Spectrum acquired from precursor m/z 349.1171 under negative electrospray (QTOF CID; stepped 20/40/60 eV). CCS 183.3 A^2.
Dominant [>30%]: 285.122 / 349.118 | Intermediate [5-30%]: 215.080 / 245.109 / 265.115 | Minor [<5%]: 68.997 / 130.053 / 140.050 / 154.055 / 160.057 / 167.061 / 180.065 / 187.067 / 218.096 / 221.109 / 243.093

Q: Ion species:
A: [M-H]-
Q: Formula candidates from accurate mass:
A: C18H17F3N2O2 (+0.5 ppm), C17H28Cl2OS (+1.7 ppm), C14H22O10 (+8.8 ppm); 87 CHNOPSFCl formulas within 10 ppm
Q: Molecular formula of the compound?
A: C18H17F3N2O2
Q: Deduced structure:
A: O=C(O)c1cccc(CNc2ccc3c(c2)CN(CC(F)(F)F)C3)c1
